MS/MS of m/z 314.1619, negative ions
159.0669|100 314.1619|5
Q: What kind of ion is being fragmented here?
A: [M-H]-
Q: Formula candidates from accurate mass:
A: C16H29NOS2 (+0.4 ppm), C12H26FNO7 (-0.5 ppm), C16H21N5O2 (-1.1 ppm), C8H23ClFN9O (-2.0 ppm), C10H27Cl2N7 (-4.2 ppm); 12 CHNOPSFCl formulas within 5 ppm
Q: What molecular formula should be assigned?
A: C16H21N5O2
Q: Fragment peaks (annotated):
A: 159.0669 C8H7N4-
Q: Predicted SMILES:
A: COCCC1(CNC(=O)Nc2cccc(-n3ccnn3)c2)CC1
Q: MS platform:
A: Orbitrap ID-X
Q: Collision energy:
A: NCE 20
